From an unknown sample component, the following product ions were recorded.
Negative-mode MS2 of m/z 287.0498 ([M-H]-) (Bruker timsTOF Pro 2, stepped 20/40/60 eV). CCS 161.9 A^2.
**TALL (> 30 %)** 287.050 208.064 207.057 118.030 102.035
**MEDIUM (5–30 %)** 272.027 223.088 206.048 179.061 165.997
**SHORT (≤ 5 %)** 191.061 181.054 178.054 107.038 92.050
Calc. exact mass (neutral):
288.0569
Annotated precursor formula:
C14H11N2O3S-
Give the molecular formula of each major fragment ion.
272.027 C13H8N2O3S-, 165.997 C7H4NO2S-, 107.038 C6H5NO-, 102.035 C7H4N-
m/z 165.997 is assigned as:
C7H4NO2S-
Which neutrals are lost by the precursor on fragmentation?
CH3 (a methyl radical) to 272.027
What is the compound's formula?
C14H12N2O3S
What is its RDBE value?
10
Detected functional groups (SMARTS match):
methoxy, aniline nitrogen, nitrile, sulfonamide, benzene ring
What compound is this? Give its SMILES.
COc1ccccc1NS(=O)(=O)c1ccc(C#N)cc1
